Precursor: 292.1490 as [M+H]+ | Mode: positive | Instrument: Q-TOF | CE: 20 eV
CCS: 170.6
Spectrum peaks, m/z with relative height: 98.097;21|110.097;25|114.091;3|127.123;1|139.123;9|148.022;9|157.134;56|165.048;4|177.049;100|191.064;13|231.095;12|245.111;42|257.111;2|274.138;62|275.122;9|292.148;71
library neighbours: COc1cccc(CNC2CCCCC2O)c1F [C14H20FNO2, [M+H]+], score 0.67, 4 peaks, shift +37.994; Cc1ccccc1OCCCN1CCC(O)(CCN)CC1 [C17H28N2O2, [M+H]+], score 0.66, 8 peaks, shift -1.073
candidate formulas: C15H21N3OS (+4.1 ppm), C7H17F4N7O (-4.6 ppm), C17H19F2NO (-6.0 ppm); 22 CHNOPSFCl formulas within 10 ppm
formula: C15H21N3OS
smiles: NCCC1(O)CCN(Cc2nc3ccccc3s2)CC1
